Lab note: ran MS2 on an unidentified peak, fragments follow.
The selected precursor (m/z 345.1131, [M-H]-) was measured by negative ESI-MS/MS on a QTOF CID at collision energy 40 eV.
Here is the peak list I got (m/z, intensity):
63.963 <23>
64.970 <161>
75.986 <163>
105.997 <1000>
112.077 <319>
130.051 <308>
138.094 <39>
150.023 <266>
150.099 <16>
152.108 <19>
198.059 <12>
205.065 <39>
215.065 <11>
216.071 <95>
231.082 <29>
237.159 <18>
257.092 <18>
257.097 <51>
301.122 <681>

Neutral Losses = CO2 (carbon dioxide) to 301.122
Formula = C14H22N2O6S
Smiles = O=C(O)C1CN(S(=O)(=O)C2CN(C(=O)C3CCCC3)C2)CCO1
